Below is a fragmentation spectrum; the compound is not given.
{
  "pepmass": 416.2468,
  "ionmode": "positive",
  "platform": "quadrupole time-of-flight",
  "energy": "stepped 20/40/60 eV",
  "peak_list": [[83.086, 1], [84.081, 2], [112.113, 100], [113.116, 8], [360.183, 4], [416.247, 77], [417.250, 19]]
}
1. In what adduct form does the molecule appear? [M+H]+
2. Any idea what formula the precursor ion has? C22H31FN5O2+
3. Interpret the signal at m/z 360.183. C18H23FN5O2+
4. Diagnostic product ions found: 84.081 = tetrahydropyridinium (piperidine type)
5. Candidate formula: C22H30FN5O2
6. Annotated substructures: amide, tertiary amine, benzene ring, piperidine, pyrazole, aryl fluoride
7. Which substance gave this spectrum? 1-tert-butyl-N-{2-fluoro-5-[2-(2-methylpiperidin-1-yl)acetamido]phenyl}-1H-pyrazole-4-carboxamide
8. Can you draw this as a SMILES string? CC1CCCCN1CC(=O)Nc1ccc(F)c(NC(=O)c2cnn(C(C)(C)C)c2)c1
